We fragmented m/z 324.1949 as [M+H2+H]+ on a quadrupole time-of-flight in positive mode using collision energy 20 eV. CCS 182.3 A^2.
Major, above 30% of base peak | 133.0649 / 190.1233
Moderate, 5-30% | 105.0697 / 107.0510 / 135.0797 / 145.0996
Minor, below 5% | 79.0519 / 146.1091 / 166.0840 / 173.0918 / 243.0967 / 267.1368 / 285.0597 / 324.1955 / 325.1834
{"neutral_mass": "321.1729", "formula": "C21H23NO2", "fragments": "190.1233 C12H16NO+; 135.0797 C9H11O+; 133.0649 C9H9O+", "groups": "amide; benzene ring", "smiles": "O=C(Cc1ccc2c(c1)CCCC2)NC1CCOc2ccccc21"}
